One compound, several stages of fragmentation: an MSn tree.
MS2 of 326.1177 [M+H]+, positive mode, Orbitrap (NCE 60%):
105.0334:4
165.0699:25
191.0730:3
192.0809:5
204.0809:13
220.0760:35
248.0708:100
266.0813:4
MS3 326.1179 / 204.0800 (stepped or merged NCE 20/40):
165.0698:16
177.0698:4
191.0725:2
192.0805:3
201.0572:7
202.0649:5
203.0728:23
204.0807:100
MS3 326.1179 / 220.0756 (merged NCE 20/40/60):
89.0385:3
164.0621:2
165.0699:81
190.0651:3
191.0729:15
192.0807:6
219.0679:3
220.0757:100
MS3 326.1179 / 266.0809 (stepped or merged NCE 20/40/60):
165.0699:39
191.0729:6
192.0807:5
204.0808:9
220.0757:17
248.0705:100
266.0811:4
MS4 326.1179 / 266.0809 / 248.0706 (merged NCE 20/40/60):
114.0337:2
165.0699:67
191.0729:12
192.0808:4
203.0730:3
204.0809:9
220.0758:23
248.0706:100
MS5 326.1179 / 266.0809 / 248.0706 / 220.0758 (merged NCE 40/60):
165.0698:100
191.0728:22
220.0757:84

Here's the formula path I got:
C22H16NO2+, minus C7H6O2 gives C15H10N+
C22H16NO2+, minus C7H6O gives C15H10NO+
Empirical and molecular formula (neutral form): C22H15NO2. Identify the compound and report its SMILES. O=C(c1ccccc1)c1c(-c2ccccc2)[nH]c2ccccc2c1=O.
